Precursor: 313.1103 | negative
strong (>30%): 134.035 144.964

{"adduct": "[M-H]-", "formula": "C16H15FN4O2", "groups": "amide; benzene ring; pyrazole; aryl fluoride", "smiles": "O=C(CCn1ccn2nccc2c1=O)NCc1ccc(F)cc1", "instrument": "Orbitrap ID-X", "collision_energy": "60% (normalized)"}
